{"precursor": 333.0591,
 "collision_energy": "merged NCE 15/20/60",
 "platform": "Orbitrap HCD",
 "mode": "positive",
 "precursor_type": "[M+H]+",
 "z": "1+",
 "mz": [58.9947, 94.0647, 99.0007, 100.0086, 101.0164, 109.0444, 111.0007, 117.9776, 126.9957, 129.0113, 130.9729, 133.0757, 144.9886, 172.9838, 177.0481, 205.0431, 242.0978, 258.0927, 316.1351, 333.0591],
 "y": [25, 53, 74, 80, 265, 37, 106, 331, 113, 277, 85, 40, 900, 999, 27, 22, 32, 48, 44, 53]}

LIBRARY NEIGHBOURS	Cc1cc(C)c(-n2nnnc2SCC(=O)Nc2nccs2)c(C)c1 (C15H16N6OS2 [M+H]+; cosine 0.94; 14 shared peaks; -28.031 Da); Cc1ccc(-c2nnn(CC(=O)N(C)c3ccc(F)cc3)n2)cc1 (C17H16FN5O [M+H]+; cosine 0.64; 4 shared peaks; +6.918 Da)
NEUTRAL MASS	332.0514
CANDIDATE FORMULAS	C9H15ClF2N4O3S (-1.0 ppm), C13H12N6OS2 (+1.3 ppm), C10H16ClF2N2O4P (+4.2 ppm); 53 CHNOPSFCl formulas within 5 ppm
FORMULA	C13H12N6OS2
SMILES	Cc1ccc(-n2nnnc2SCC(=O)Nc2nccs2)cc1
